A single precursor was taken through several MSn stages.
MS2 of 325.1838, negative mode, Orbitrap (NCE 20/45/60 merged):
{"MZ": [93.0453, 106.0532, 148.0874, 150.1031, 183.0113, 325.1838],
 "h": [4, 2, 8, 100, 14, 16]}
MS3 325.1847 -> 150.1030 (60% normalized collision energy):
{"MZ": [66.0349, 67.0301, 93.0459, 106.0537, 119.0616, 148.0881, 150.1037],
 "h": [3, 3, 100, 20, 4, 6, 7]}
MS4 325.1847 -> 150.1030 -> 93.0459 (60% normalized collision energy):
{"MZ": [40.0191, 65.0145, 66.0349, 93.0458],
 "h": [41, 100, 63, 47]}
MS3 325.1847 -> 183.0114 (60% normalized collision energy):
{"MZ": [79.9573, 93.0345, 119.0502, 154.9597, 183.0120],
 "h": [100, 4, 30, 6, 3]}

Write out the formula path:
C16H23F2N4O- -(C8H11F2NO)-> C8H12N3- -(C3H7N)-> C5H5N2-
{"adduct": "[M-H]-", "formula": "C16H24F2N4O", "smiles": "C1CCCC(F)(F)C1CNC(=O)N1CCC(c2cnc[nH]2)CC1"}
